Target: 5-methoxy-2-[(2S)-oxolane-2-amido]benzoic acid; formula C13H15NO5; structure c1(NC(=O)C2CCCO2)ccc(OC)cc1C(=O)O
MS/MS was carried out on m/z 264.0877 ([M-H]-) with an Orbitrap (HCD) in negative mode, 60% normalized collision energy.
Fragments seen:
ABUNDANT, >30%: 134.024
LESS ABUNDANT, 5-30%: 78.034	106.029	107.037
LOW ABUNDANCE, <5%: 159.032
